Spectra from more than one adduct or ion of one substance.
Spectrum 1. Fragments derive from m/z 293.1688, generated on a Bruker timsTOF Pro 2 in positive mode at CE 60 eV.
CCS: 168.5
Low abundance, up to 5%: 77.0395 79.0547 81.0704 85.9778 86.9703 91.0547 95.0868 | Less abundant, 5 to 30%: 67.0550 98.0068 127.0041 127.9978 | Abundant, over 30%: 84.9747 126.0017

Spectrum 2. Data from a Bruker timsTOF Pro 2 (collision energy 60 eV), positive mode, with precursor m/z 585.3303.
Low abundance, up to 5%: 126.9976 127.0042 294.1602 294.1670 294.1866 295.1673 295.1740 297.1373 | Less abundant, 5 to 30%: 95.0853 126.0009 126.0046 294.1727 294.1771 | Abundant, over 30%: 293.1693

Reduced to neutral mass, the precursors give 292.1615 from 293.1688 as [M+H]+, 292.1615 from 585.3303 as [2M+H]+.
Formula: C16H24N2OS
Fragments: from the [M+H]+ precursor, 126.0017 C5H4NOS+; 98.0068 C4H4NS+; 81.0704 C6H9+; 79.0547 C6H7+; 67.0550 C5H7+
Smiles: O=C(c1csnc1C)N1CCCC2(CCCCCC2)C1
